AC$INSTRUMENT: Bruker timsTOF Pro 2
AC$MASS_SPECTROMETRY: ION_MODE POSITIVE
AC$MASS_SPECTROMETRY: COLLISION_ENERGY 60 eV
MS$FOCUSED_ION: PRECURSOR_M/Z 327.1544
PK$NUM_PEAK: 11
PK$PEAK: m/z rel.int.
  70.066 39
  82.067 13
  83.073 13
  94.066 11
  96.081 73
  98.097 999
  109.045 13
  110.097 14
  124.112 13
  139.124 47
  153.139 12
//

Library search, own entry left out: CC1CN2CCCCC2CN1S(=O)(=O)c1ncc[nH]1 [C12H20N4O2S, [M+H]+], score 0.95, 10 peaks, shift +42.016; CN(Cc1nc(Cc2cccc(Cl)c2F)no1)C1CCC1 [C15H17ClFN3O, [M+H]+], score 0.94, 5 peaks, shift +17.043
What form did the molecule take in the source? [M+H]+
Candidate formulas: C16H23FN2O2S (+2.1 ppm), C9H20F2N8OS (+6.9 ppm), C8H20ClFN10O (-7.0 ppm), C11H21F3N6S (-9.0 ppm), C10H24Cl2N8 (-9.1 ppm); 43 CHNOPSFCl formulas within 10 ppm
Molecular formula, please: C16H23FN2O2S
Exam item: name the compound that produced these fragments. 2-(4-fluoro-2-methylbenzenesulfonyl)-3-methyl-octahydro-1H-pyrido[1,2-a]pyrazine
Which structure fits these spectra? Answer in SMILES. Cc1cc(F)ccc1S(=O)(=O)N1CC2CCCCN2CC1C
